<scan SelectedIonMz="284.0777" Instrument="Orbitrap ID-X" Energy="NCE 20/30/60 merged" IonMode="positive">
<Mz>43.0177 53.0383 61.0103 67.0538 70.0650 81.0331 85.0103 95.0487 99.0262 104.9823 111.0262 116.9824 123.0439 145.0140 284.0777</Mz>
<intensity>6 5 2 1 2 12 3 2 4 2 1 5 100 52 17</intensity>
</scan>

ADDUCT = [M+H-H2O]+
NEUTRAL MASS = 301.0806
PRECURSOR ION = C13H18NO2S2+
FRAGMENTS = 145.0140 C6H9S2+, 123.0439 C7H7O2+, 116.9824 C4H5S2+, 99.0262 C5H7S+, 85.0103 C4H5S+, 81.0331 C5H5O+, 53.0383 C4H5+, 43.0177 C2H3O+
FORMULA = C13H19NO3S2
RDBE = 5
GROUPS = amide, alcohol, thioether, furan
SMILES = Cc1cc(C(=O)NCC2(O)CSCCSC2)c(C)o1
